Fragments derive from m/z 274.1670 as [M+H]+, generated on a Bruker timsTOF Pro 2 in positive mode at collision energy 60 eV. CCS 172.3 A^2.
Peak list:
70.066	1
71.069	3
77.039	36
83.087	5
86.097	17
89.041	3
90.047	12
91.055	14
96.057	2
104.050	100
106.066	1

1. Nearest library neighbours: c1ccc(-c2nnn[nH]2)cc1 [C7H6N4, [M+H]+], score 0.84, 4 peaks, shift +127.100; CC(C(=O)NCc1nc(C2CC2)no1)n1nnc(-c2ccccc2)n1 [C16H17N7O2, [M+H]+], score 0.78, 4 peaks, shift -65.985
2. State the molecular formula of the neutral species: C14H19N5O
3. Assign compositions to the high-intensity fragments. 86.097 C5H12N+; 77.039 C6H5+
4. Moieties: amide, benzene ring
5. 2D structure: CCC(C)(C)NC(=O)Cn1nnc(-c2ccccc2)n1
